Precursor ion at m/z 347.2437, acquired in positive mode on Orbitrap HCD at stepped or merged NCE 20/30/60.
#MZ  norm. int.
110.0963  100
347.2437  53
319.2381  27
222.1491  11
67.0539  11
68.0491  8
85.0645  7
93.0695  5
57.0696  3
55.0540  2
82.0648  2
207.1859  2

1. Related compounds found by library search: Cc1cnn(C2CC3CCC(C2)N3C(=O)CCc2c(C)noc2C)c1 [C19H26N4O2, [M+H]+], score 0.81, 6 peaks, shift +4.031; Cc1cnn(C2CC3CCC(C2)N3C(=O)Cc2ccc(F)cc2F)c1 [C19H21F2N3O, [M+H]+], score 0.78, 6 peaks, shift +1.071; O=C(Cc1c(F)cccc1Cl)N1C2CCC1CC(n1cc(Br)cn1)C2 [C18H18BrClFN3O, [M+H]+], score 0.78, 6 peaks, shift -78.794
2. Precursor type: [M+H]+
3. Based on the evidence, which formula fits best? C19H30N4O2
4. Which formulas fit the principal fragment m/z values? 222.1491 C13H20NO2+, 110.0963 C7H12N+, 93.0695 C7H9+, 85.0645 C5H9O+, 68.0491 C4H6N+, 67.0539 C5H7+
5. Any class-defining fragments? 57.0696 = butyl cation
6. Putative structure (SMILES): CC(C)(C)c1cn(C2CC3CCC(C2)N3C(=O)C2CCOCC2)nn1
